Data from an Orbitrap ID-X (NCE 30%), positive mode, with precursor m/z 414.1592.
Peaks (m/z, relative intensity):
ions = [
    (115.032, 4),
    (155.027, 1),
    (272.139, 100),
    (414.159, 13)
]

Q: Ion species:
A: [M+H]+
Q: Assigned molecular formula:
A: C20H23N5O3S
Q: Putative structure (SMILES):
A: s1cc(C)nc1NC(=O)CN1CCC2(CC1)NC(=O)N(Cc1ccccc1)C2=O
